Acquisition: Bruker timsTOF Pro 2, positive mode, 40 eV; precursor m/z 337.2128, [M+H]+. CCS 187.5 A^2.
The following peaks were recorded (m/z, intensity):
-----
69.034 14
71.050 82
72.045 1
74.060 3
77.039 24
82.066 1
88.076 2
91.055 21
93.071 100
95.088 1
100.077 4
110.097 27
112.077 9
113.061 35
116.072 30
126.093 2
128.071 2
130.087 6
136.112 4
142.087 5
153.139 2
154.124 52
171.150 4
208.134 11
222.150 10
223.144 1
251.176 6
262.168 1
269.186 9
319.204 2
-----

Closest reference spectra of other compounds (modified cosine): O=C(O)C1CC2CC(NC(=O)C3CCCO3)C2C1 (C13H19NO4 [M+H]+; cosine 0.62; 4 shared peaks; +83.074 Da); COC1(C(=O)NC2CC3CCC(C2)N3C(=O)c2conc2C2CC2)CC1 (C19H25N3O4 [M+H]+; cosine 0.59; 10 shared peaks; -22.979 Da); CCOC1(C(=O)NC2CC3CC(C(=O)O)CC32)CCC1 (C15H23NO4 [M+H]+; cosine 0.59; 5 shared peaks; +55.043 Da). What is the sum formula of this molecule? C18H28N2O4. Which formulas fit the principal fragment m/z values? 154.124 C9H16NO+, 93.071 C7H9+, 71.050 C4H7O+. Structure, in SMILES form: O=C(NC1CCC2(CC1)CN(C(=O)C1CC1)CCO2)C1CCCO1.
